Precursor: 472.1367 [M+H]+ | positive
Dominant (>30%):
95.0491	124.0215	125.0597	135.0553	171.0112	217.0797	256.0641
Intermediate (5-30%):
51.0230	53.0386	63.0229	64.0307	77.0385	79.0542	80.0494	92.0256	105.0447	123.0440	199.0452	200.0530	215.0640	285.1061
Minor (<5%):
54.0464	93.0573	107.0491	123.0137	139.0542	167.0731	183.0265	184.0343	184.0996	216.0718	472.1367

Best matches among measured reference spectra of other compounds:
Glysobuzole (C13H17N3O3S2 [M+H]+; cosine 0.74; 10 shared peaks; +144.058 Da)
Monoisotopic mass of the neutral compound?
471.1286
Formula:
C23H25N3O4S2
Fragment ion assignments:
171.0112 C7H7O3S+; 124.0215 C6H6NS+; 95.0491 C6H7O+
Structure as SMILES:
c1cc(Sc2ccc(NC(=O)CCCNS(=O)(=O)c3ccc(OC)cc3)cc2)ccc1N
Putative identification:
BI-6C9
Which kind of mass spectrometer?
Orbitrap ID-X, MSn scans merged into one pseudo-MS2
Energy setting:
NCE 15/20/40/60 merged
